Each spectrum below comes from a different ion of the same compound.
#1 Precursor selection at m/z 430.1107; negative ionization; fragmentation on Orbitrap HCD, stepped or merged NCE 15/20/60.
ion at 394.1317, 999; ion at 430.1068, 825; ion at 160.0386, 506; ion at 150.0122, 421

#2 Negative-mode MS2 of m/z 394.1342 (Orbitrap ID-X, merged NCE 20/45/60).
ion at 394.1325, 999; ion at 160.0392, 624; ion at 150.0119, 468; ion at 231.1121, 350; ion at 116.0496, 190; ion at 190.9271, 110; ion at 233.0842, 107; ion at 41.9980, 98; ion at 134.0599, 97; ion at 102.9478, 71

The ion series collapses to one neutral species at 395.1413 from 430.1107 as [M+Cl]-; 395.1415 from 394.1342 as [M-H]-.
Q: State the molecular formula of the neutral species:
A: C20H21N5O2S
Q: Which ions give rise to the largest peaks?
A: from the [M-H]- precursor, 41.9980 CNO-
Q: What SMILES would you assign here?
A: O=C(CNC(=O)c1ccccc1)NC1CCN(c2nc3cccnc3s2)CC1
